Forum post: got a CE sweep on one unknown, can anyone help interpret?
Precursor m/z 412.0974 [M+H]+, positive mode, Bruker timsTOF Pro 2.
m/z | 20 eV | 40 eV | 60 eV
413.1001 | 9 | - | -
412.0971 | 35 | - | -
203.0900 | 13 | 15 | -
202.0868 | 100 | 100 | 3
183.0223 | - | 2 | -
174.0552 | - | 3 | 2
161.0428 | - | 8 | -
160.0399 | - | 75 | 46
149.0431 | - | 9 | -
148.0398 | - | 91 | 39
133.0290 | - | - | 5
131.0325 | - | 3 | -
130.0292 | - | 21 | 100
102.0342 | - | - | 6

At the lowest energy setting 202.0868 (C12H12NO2+) is the base peak; at the highest, 130.0292 (C8H4NO+) is.
{"fragments": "202.0868 C12H12NO2+; 160.0399 C9H6NO2+; 148.0398 C8H6NO2+; 130.0292 C8H4NO+", "formula": "C20H17N3O5S", "smiles": "CC(C)C(C(=O)OCc1cc(=O)n2ccsc2n1)N1C(=O)c2ccccc2C1=O"}
